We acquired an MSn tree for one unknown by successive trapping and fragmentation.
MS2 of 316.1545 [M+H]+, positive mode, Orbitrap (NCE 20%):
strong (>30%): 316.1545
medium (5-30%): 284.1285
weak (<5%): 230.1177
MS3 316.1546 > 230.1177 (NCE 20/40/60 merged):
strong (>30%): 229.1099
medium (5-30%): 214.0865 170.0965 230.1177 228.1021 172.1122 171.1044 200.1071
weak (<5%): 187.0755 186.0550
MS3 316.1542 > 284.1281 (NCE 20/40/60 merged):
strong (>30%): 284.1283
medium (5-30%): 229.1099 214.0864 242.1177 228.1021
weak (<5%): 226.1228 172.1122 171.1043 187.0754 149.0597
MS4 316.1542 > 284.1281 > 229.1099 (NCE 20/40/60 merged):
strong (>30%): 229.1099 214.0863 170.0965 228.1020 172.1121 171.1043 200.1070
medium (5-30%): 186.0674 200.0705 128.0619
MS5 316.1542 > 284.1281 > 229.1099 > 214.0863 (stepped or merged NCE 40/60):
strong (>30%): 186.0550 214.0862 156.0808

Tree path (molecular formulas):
C18H22NO4+ -(C4H6O2)-> C14H16NO2+
C18H22NO4+ -(CH4O)-> C17H18NO3+ -(C3H3O)-> C14H15NO2+ -(CH3)-> C13H12NO2+
- What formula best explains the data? C18H21NO4
- Can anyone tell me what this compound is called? Cephalotaxine
- Propose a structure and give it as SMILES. c12cc3c(cc1CCN1CCCC14C=C(OC)C(O)C24)OCO3
- In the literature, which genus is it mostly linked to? Cephalotaxus
